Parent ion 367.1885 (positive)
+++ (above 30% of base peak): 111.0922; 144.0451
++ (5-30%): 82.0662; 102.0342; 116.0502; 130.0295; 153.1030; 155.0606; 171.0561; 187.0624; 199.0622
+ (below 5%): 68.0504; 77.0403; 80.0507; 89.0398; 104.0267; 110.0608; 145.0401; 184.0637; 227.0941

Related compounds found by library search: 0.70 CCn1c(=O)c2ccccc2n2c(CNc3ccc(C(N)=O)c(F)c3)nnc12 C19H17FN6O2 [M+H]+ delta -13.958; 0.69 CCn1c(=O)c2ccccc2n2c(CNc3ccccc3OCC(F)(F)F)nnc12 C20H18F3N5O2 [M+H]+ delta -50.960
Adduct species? [M+H]+
What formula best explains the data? C19H22N6O2
Major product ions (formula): 199.0622 C10H7N4O+; 153.1030 C8H13N2O+; 111.0922 C6H11N2+
Molecular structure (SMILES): CCn1c(=O)c2ccccc2n2c(CN3C4CCC3CC(=O)NC4)nnc12
What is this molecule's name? 9-({4-ethyl-5-oxo-4H,5H-[1,2,4]triazolo[4,3-a]quinazolin-1-yl}methyl)-3,9-diazabicyclo[4.2.1]nonan-4-one
Instrument: Bruker timsTOF Pro 2
CE: 60 eV
Collision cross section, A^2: 188.0
